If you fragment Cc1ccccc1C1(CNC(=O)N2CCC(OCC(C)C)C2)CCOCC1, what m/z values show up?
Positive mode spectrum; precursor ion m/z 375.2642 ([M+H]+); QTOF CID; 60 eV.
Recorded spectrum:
strong (>30%): 70.0658 [C4H8N+] 91.0547 [C7H7+] 105.0706 [C8H9+] 128.0626 [C10H8+] 143.0864 [C11H11+]
medium (5-30%): 79.0546 [C6H7+] 119.0502 129.0703 [C10H9+] 130.0778 [C10H10+] 141.0697 [C11H9+] 142.0764 [C11H10+] 156.0931 [C12H12+]
CCS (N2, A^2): 195.4
